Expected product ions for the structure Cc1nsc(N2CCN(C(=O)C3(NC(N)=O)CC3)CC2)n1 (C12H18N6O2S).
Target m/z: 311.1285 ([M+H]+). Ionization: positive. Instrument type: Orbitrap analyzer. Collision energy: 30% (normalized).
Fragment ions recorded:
Peak m/z = 56.049 84.044 99.055 127.050 142.043 185.086 268.123 294.103
RelativeIntensity = 9 6 32 35 3 100 5 5
